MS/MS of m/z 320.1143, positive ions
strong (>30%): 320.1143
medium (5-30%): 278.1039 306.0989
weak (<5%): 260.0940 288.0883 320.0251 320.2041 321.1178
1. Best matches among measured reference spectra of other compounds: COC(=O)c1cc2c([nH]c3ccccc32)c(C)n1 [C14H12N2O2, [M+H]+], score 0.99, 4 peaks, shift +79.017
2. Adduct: [M+H]+
3. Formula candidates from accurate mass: C17H13N5O2 (+0.3 ppm), C9H15ClFN9O (-0.6 ppm), C11H20F3NO4S (+1.6 ppm), C12H14ClN9 (+3.0 ppm), C8H22ClN5O4S (-3.4 ppm); 26 CHNOPSFCl formulas within 5 ppm
4. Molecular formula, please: C17H13N5O2
5. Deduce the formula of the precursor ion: C17H14N5O2+
6. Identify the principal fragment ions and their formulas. 306.0989 C16H12N5O2+; 278.1039 C15H12N5O+
7. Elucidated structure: COC(=O)c1cc2c([nH]c3ccccc32)c(-c2ccnc(N)n2)n1
8. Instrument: Orbitrap ID-X
9. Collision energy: 20% (normalized)
